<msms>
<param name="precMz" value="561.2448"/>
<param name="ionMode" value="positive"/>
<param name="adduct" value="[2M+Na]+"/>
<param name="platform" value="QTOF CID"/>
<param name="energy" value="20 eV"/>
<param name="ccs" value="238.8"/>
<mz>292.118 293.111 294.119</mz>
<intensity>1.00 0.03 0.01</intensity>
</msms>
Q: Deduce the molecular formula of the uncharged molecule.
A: C14H15N5O
Q: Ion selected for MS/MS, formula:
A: C28H30N10NaO2+
Q: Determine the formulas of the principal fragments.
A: 292.118 C14H15N5NaO+
